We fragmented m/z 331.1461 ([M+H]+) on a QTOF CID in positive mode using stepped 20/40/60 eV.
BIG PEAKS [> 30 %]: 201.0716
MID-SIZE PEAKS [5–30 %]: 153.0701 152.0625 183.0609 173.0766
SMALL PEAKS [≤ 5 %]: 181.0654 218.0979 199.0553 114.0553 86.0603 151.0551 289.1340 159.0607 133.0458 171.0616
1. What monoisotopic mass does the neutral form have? 330.1380
2. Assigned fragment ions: 218.0979 C13H13FNO+; 201.0716 C13H10FO+; 199.0553 C13H8FO+; 183.0609 C13H8F+; 173.0766 C12H10F+; 153.0701 C12H9+; 152.0625 C12H8+
3. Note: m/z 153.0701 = C12H9+
4. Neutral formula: C18H19FN2O3
5. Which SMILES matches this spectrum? CC(=O)NC(C)C(=O)NCc1ccccc1Oc1ccccc1F
6. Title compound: 2-acetamido-N-{[2-(2-fluorophenoxy)phenyl]methyl}propanamide
